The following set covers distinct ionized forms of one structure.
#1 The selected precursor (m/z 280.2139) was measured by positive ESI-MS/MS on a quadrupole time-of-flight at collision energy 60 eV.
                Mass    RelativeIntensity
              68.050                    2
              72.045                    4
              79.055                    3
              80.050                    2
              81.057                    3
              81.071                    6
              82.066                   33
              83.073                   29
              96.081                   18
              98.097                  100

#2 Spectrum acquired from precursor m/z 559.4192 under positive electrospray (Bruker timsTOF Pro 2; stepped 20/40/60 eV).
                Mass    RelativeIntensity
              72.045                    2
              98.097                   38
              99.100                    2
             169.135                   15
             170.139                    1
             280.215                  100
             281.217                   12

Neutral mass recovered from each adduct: 279.2066 from 280.2139 as [M+H]+; 279.2060 from 559.4192 as [2M+H]+.
formula: C14H25N5O
fragments: from the [2M+H]+ precursor, 280.215 C14H26N5O+, 169.135 C9H17N2O+, 98.097 C6H12N+
smiles: CC(C)c1nncn1CCNC(=O)C1NCCC1(C)C
